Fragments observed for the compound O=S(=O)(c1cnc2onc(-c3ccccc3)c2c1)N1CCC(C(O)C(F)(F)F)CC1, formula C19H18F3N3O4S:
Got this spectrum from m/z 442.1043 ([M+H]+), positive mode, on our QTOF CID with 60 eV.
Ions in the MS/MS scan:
over 30%: 77.039 [C6H5+] 128.051 140.050 168.069 169.076 [C11H9N2+] 182.080 [C7H11F3NO+] 185.072 195.056 196.064 197.072 213.067
5 to 30%: 142.066
